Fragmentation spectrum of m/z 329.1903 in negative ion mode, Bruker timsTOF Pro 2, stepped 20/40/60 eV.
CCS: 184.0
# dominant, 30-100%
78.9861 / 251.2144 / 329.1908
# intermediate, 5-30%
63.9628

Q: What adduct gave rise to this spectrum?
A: [M-H]-
Q: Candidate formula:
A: C16H30N2O3S
Q: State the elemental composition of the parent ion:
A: C16H29N2O3S-
Q: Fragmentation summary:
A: 251.2144 C15H27N2O-, 78.9861 CH3O2S-, 63.9628 O2S-
Q: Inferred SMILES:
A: CS(=O)(=O)N1CCCCC1C(=O)NCC1CCCCCCC1
